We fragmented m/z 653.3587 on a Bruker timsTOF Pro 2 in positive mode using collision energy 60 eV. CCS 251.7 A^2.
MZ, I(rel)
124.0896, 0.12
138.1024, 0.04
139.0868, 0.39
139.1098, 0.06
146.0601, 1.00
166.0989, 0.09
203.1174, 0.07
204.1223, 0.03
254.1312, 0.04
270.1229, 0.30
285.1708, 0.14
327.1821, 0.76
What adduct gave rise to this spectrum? [2M+H]+. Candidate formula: C18H22N4O2. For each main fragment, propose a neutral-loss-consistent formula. 327.1821 C18H23N4O2+, 146.0601 C9H8NO+, 139.0868 C7H11N2O+. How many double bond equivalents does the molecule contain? 10. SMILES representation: COc1cc(CN2CCCC(c3nnc(C)o3)C2C)ccc1C#N.
